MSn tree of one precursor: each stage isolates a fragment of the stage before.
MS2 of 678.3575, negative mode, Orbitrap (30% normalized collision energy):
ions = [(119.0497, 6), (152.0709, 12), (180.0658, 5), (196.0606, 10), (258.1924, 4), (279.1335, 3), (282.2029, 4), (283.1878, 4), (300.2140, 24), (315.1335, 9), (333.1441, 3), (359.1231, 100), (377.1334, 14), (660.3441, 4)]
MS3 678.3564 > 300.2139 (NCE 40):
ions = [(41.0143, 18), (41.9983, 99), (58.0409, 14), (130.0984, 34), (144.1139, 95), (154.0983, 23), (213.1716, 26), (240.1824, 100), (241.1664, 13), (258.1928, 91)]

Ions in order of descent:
C30H48N9O9- -(C18H22N2O7)-> C12H26N7O2-
1. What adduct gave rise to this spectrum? [M-H]-
2. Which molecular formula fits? C30H49N9O9
3. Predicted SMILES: CC(C)C(NC(=O)C(CC(=O)O)NC(=O)C(CCCCN)NC(=O)C(N)CCCN=C(N)N)C(=O)NC(Cc1ccc(O)cc1)C(=O)O
4. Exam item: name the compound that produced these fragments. Thymopentin
